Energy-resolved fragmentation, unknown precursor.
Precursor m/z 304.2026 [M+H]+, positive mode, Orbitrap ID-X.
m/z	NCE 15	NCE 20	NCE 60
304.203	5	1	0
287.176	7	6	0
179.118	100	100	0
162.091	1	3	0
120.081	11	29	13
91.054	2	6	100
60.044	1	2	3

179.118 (C10H15N2O+) rules the low-energy spectrum, and 91.054 (C7H7+) rules the high-energy one.
- Which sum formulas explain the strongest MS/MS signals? 179.118 C10H15N2O+, 120.081 C8H10N+, 91.054 C7H7+
- Formula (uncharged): C17H25N3O2
- Putative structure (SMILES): NC(=O)CCN(Cc1ccccc1)C(=O)NC1CCCCC1
